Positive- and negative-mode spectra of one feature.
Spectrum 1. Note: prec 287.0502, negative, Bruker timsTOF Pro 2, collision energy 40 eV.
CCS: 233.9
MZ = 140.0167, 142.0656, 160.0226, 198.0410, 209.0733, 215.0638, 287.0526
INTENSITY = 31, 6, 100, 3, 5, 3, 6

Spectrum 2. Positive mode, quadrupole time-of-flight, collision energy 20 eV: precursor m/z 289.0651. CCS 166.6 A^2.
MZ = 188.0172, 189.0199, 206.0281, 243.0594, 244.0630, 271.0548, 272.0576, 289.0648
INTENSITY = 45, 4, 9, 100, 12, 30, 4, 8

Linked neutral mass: 288.0575 from 287.0502 as [M-H]-, 288.0578 from 289.0651 as [M+H]+
Formula: C14H12N2O3S
Fragments: from the [M-H]- precursor, 160.0226 C9H6NS-
Smiles: O=C(NC1(C(=O)O)CC1)c1csc(-c2ccccc2)n1
